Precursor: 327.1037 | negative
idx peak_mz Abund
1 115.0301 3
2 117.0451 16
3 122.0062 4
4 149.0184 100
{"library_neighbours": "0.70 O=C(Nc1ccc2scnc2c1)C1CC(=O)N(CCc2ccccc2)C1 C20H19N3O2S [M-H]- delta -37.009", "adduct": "[M-H]-", "formula": "C15H16N6OS", "fragments": "149.0184 C7H5N2S-, 117.0451 C7H5N2-", "rdbe": "11", "smiles": "Cc1nnc(CNC(=O)Nc2nc3ccccc3s2)n1C1CC1", "instrument": "Bruker timsTOF Pro 2", "collision_energy": "60 eV", "ccs": "178.1"}
